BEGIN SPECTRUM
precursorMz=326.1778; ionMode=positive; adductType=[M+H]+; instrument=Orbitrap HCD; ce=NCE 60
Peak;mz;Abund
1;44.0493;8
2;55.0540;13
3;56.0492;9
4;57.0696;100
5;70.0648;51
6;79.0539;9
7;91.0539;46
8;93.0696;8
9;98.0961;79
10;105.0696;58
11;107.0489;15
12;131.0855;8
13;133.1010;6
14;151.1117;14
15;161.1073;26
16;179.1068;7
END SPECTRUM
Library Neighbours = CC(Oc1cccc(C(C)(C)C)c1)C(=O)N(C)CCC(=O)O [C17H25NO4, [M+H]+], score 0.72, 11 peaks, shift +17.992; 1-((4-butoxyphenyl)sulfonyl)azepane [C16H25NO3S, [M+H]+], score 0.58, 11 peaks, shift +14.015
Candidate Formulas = C11H28N5O2PS (+1.2 ppm), C15H29F2NS2 (-1.3 ppm), C17H27NO3S (-2.0 ppm), C10H24FN7O2S (+2.8 ppm), C17H24FNO4 (+4.9 ppm); 12 CHNOPSFCl formulas within 5 ppm
Formula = C17H27NO3S
Diagnostic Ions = 57.0696 = butyl cation
Groups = methoxy, sulfonamide, benzene ring
Smiles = COc1ccc(S(=O)(=O)N2CCCCCC2)cc1C(C)(C)C
